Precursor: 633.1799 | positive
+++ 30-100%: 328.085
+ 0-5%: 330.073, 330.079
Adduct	[2M+Na]+
Formula	C13H15N5O2S
Instrument	Bruker timsTOF Pro 2
Collision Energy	20 eV
Ccs	259.6
